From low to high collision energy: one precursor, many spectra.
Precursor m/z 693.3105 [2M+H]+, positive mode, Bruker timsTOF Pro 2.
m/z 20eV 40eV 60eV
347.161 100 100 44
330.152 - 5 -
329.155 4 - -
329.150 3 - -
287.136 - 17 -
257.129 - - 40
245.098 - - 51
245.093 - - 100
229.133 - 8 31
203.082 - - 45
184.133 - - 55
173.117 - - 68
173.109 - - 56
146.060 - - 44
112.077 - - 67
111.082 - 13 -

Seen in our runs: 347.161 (C18H23N2O5+) tops the low-energy scan, 245.093 (C13H13N2O3+) tops the high-energy scan.
1. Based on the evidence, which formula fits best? C18H22N2O5
2. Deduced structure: CC(Oc1ccccc1C#N)C(=O)N(CCC(=O)O)CC1CCCO1
